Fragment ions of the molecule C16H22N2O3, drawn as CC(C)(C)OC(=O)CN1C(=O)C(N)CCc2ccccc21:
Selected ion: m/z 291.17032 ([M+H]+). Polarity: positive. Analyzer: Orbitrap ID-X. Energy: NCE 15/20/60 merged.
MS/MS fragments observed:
56.04941/0.02
57.06977/0.03
91.05428/0.02
118.06509/0.48
130.06518/0.15
131.07293/0.15
132.08079/0.03
144.08083/0.15
162.09146/0.06
164.07068/0.04
190.08627/0.46
235.10791/1.00
